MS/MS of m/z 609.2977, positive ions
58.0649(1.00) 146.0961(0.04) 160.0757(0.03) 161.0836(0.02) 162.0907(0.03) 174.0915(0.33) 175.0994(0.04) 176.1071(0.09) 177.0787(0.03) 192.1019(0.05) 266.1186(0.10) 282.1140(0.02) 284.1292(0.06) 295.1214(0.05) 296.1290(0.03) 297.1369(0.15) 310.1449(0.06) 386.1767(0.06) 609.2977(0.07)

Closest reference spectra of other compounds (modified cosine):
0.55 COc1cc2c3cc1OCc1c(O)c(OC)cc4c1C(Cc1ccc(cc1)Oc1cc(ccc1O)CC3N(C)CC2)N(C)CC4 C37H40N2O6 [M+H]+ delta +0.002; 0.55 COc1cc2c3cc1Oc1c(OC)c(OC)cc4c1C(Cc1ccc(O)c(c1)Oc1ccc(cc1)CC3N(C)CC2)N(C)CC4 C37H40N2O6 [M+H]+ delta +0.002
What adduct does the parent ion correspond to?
[M]+
Q: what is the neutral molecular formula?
C37H41N2O6+
Give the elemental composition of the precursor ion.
C37H41N2O6+
What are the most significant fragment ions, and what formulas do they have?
58.0649 C3H8N+
What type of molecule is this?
Organic oxygen compounds > Organooxygen compounds > Ethers
Moieties:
phenol; methoxy; tertiary amine; quaternary ammonium; benzene ring
What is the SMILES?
COc1cc2c3cc1Oc1cc(ccc1O)CC1c4c(cc(OC)c(O)c4Oc4ccc(cc4)CC3N(C)CC2)CC[N+]1(C)C
Title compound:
tubocurarine chloride
Instrument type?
Orbitrap ID-X
Which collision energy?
NCE 20/45/60 merged
